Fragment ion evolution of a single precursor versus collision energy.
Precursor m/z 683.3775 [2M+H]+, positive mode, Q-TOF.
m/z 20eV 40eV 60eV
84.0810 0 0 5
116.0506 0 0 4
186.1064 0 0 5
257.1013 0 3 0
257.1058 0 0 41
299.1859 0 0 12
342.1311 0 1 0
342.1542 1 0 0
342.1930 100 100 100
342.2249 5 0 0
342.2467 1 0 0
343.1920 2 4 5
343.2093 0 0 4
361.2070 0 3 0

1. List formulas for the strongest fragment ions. 342.1930 C18H24N5O2+; 299.1859 C17H23N4O+
2. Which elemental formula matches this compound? C18H23N5O2
3. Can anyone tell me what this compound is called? [1-(3-{3-[(piperidin-1-yl)methyl]phenyl}-1,2,4-oxadiazol-5-yl)cyclopropyl]urea
4. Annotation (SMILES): NC(=O)NC1(c2nc(-c3cccc(CN4CCCCC4)c3)no2)CC1
